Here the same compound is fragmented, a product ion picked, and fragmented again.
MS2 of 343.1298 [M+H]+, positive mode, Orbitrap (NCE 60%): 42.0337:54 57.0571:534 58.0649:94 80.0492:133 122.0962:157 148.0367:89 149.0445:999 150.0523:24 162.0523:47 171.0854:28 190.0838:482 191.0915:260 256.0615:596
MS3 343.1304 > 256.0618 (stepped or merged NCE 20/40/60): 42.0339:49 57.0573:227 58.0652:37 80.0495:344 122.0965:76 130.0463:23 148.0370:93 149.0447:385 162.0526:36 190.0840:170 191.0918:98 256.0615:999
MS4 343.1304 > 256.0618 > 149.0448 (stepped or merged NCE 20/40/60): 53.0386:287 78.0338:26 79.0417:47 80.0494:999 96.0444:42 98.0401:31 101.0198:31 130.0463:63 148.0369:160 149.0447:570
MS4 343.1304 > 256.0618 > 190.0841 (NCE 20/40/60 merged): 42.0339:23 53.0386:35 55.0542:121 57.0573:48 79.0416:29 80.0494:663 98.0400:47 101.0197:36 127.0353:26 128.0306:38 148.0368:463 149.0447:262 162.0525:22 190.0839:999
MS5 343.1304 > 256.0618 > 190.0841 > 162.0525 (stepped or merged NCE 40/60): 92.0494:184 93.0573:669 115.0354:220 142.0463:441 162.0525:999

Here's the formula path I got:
C13H22F3N2O3S+ -(C4H9NO)-> C9H13F3NO2S+ -(C3H7O2S)-> C6H6F3N+
C13H22F3N2O3S+ -(C4H9NO)-> C9H13F3NO2S+ -(H2O2S)-> C9H11F3N+ -(C2H4)-> C7H7F3N+
formula	C13H21F3N2O3S
smiles	CC(C)NC(=O)CN1CC2C(C(F)(F)F)(CCCS2(=O)=O)C1
